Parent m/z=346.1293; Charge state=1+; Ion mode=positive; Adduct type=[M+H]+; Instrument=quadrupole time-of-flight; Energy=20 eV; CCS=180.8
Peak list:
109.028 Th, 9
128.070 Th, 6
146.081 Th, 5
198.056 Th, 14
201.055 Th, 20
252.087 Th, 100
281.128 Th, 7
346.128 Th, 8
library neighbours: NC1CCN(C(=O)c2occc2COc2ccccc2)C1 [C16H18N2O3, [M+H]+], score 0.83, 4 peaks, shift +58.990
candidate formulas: C13H22F3NO4S (-0.4 ppm), C18H19NO6 (+2.3 ppm), C12H21F2NO8 (-4.3 ppm), C17H14F3N5 (+5.5 ppm), C14H21ClFN5S (+8.7 ppm); 65 CHNOPSFCl formulas within 10 ppm
formula: C18H19NO6
fragments: 252.087 C12H14NO5+; 201.055 C12H9O3+; 198.056 C12H8NO2+; 146.081 C6H12NO3+; 128.070 C6H10NO2+; 109.028 C6H5O2+
rdbe: 10
smiles: O=C(O)CC1CN(C(=O)c2occc2COc2ccccc2)CCO1
